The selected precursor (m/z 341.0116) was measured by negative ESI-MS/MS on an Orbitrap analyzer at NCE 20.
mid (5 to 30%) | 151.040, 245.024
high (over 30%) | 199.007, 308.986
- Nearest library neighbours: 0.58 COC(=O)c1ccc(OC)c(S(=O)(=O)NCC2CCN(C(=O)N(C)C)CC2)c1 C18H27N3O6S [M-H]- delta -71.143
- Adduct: [M-H]-
- Formula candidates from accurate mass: C12H11ClN4O4S (-0.2 ppm), C10H4F6N4O3 (+0.3 ppm), C15H9F3O4S (+4.4 ppm); 70 CHNOPSFCl formulas within 5 ppm
- Based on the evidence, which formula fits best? C12H11ClN4O4S
- Assign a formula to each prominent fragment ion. 308.986 C11H6ClN4O3S-, 199.007 C8H7O4S-
- Which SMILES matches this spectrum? COC(=O)c1ccccc1S(=O)(=O)NNc1ccc(Cl)nn1
